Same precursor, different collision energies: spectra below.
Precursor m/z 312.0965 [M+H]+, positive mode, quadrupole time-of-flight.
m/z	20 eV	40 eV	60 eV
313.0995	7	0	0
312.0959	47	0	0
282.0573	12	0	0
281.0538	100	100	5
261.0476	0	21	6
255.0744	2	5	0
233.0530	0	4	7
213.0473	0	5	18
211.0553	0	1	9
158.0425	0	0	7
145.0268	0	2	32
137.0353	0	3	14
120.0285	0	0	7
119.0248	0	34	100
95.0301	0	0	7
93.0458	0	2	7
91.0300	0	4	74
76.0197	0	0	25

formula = C14H12F3N3O2
name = 3-methyl-1-{6-[4-(trifluoromethyl)phenoxy]pyridin-3-yl}urea
smiles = FC(F)(F)c1ccc(Oc2ccc(NC(=O)NC)cn2)cc1
